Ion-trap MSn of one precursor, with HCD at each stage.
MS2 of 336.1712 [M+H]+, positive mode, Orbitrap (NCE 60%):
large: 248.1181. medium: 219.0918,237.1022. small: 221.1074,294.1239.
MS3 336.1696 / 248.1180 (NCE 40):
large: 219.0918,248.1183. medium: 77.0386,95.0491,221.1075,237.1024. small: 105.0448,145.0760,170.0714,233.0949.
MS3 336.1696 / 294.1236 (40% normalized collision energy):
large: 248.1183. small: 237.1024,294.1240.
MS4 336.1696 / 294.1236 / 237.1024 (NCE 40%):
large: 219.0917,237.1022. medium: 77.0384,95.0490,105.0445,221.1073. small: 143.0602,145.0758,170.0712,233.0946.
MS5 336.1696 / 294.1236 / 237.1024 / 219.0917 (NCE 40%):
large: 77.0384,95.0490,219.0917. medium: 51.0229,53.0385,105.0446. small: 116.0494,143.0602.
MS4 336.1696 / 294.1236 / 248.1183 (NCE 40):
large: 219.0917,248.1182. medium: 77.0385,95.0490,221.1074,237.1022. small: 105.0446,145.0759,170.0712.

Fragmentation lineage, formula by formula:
C20H22N3O2+, minus C4H8O2 gives C16H14N3+
C20H22N3O2+, minus C3H6 gives C17H16N3O2+, minus C2H3NO gives C15H13N2O+, minus H2O gives C15H11N2+
C20H22N3O2+, minus C3H6 gives C17H16N3O2+, minus CH2O2 gives C16H14N3+
Formula	C20H21N3O2
Smiles	Cc1ccc2nc(NCC(=O)OC(C)C)nc(-c3ccccc3)c2c1
